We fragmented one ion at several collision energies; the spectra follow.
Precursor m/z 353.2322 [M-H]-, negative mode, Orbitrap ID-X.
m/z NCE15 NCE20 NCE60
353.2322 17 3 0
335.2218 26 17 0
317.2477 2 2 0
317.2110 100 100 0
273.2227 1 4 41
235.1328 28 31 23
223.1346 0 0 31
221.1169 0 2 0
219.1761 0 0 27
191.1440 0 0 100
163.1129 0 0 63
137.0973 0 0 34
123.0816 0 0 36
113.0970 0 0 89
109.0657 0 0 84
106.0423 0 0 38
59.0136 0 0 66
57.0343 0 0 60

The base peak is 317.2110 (C20H29O3-) when the collision energy is low and 191.1440 (C13H19O-) when it is high.
Question: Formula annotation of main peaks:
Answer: 335.2218 C20H31O4-, 317.2110 C20H29O3-, 273.2227 C19H29O-, 235.1328 C14H19O3-, 223.1346 C13H19O3-, 219.1761 C15H23O-, 191.1440 C13H19O-, 163.1129 C11H15O-
Question: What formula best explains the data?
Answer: C20H34O5
Question: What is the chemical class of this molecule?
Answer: Lipids and lipid-like molecules > Fatty Acyls
Question: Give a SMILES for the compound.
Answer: CCCCCC(O)C=CC1C(O)CC(=O)C1CCCCCCC(=O)O
Question: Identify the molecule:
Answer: alprostadil
